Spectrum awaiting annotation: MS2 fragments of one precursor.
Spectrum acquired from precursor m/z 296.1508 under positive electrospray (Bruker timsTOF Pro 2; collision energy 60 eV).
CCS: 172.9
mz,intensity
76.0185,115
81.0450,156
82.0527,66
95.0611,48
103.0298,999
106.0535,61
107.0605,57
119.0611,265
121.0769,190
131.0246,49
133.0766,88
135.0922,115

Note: [M+H]+ assumed; M = 296.1508 - 1.0073 = 295.1435 Da.
Considering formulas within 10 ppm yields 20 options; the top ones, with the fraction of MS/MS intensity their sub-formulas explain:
C16H17N5O +0.7 ppm, 100%
C13H18FN5O2 -3.1 ppm, 100%
C14H22N3O2P -4.9 ppm, 100%
C11H17F4N5 +5.1 ppm, 31%
C15H22ClN3O -5.5 ppm, 98%
Result: C16H17N5O (+0.7 ppm, RDBE 11). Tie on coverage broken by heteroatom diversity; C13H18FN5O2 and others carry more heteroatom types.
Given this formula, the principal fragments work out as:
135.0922 C8H11N2+, loss of C8H7N3O
133.0766 C8H9N2+, loss of C8H9N3O
121.0769 C7H9N2+, loss of C9H9N3O
119.0611 C7H7N2+, loss of C9H11N3O
103.0298 C6H3N2+, loss of C10H15N3O
81.0450 C4H5N2+, loss of C12H13N3O
76.0185 C5H2N+, loss of C11H16N4O
Fragment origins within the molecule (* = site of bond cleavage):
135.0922 *CC1CCc2nccn2C1
133.0766 *CC1CCc2nccn2C1
121.0769 *C1CCc2nccn2C1
119.0611 *C1CCc2nccn2C1
Structure: CN(CC1CCc2nccn2C1)C(=O)c1ccc(C#N)cn1 (C16H17N5O).
